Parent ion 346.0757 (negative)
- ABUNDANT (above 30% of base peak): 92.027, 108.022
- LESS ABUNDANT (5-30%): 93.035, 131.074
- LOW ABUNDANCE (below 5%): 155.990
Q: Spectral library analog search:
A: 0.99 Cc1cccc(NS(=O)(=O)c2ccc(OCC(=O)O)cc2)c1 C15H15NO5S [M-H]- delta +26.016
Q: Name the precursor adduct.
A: [M-H]-
Q: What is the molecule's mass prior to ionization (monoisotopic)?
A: 347.0827
Q: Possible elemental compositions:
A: C17H17NO5S (+0.7 ppm), C10H14F5N5OS (-2.7 ppm), C18H10FN5O2 (+3.2 ppm); 84 CHNOPSFCl formulas within 10 ppm
Q: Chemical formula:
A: C17H17NO5S
Q: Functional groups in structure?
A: carboxylic acid, aniline nitrogen, sulfonamide, benzene ring
Q: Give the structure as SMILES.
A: O=C(O)COc1ccc(S(=O)(=O)Nc2ccc3c(c2)CCC3)cc1
Q: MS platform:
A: Bruker timsTOF Pro 2
Q: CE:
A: 60 eV
Q: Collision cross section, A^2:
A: 173.2
